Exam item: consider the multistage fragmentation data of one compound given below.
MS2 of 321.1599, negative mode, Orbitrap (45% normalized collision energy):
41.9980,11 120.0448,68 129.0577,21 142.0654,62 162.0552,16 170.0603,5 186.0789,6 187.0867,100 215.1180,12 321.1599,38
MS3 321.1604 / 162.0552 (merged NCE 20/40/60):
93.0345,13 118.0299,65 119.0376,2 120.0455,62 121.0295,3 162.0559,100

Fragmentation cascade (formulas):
C20H21N2O2-, minus C11H13N gives C9H8NO2-
Question: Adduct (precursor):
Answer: [M-H]-
Question: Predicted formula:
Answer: C20H22N2O2
Question: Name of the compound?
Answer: N-[(4-ETHOXYPHENYL)METHYL]-3-(1H-INDOL-4-YL)PROPANAMIDE
Question: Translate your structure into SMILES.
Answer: CCOc1ccc(CNC(=O)CCc2cccc3[nH]ccc23)cc1
